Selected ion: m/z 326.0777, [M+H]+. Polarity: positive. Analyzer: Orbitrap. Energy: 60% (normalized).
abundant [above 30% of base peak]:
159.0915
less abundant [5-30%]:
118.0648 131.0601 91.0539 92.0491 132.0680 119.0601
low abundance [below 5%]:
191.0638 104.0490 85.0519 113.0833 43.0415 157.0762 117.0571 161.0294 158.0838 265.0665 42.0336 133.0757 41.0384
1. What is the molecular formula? C17H15N3S2
2. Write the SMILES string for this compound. c1cccc2c1nc(CSc1nc3ccccc3s1)n2CC
